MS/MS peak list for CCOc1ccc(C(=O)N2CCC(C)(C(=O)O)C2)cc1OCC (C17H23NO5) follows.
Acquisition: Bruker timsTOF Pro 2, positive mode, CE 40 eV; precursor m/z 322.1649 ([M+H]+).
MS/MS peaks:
data:
  84.082: 5
  109.029: 9
  128.072: 3
  137.024: 76
  165.055: 100
  193.087: 45
Ion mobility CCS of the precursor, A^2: 179.7
